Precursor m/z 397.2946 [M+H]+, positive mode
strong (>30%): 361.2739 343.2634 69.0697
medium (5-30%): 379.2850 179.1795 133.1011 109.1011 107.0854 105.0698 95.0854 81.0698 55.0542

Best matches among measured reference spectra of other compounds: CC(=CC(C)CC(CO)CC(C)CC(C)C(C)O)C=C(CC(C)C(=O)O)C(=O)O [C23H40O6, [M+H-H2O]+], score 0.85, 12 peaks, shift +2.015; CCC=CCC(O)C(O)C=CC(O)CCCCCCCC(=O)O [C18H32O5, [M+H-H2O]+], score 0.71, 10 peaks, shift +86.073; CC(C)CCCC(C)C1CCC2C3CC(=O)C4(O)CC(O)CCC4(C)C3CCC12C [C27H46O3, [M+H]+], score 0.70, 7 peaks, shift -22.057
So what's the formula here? C23H40O5
Precursor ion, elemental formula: C23H41O5+
Instrument: Orbitrap ID-X, MSn scans merged into one pseudo-MS2
Energy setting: stepped or merged NCE 15/20/40/60
